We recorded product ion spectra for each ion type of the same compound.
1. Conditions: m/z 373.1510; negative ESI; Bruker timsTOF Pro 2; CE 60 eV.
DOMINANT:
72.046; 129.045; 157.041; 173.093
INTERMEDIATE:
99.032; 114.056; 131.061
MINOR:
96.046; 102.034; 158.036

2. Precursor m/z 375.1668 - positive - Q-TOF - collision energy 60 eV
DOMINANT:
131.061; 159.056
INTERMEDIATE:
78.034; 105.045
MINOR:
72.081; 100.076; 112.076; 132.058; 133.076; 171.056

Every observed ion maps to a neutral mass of 374.1583 from 373.1510 as [M-H]-, 374.1595 from 375.1668 as [M+H]+.
formula	C18H22N4O5
fragments	from the [M-H]- precursor, 173.093 C7H13N2O3-; 157.041 C9H5N2O-; 131.061 C8H7N2-; 129.045 C8H5N2-; 72.046 C3H6NO-
smiles	CC(=O)N(CC(=O)O)CC1CN(C(=O)Cc2cn3ccccc3n2)CCO1
